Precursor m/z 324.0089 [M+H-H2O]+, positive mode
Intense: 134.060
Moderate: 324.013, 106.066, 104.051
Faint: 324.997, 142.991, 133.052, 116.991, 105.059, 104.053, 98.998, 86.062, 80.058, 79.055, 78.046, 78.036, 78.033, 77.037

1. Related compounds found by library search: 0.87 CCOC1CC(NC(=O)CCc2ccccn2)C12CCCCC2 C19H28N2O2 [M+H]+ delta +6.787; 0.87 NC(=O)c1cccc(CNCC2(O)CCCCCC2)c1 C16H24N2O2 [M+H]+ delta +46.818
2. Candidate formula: C14H12ClNO5S
3. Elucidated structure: Cc1cc(NS(=O)(=O)c2cccc(Cl)c2O)ccc1C(=O)O
4. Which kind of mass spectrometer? Bruker timsTOF Pro 2
5. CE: stepped 20/40/60 eV
6. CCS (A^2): 168.8
